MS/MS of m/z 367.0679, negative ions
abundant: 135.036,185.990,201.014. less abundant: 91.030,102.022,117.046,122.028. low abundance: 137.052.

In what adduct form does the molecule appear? [M-H]-
Neutral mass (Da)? 368.0755
Which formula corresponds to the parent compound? C15H14F2N4O3S
Note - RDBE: 10
What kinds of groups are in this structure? amide; aniline nitrogen; sulfonamide; benzene ring; pyridine; aryl fluoride
Compound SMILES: CN1c2ccc(F)cc2N(CCNC(=O)c2ccncc2F)S1(=O)=O
Instrument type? Orbitrap ID-X
CE: 60% (normalized)
